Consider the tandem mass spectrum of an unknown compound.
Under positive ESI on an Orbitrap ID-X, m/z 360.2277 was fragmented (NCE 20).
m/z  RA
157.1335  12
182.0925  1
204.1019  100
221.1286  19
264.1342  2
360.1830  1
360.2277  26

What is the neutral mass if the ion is [M+H]+? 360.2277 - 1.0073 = 359.2204 Da.
Even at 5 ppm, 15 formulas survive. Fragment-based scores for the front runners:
C10H27F2N9O3 -0.2 ppm, 99%
C15H30ClN7O +1.1 ppm, 98%
C20H29N3O3 -1.3 ppm, 100%
C14H30N7O2P +1.6 ppm, 24%
C11H31FN7O3P -1.6 ppm, 99%
The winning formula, C20H29N3O3, shows a -1.3 ppm deviation and RDBE 8.
The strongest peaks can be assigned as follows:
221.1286 C12H17N2O2+, loss of C8H13NO
204.1019 C12H14NO2+, loss of C8H16N2O
157.1335 C8H17N2O+, loss of C12H13NO2
Product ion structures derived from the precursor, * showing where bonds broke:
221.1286 *NC1CC(=O)N(c2ccc(OCC)cc2)C1
204.1019 *C1CC(=O)N(c2ccc(OCC)cc2)C1
157.1335 *NC(=O)NC1CCCCC1C
Answer: C20H29N3O3, CCOc1ccc(N2CC(NC(=O)NC3CCCCC3C)CC2=O)cc1
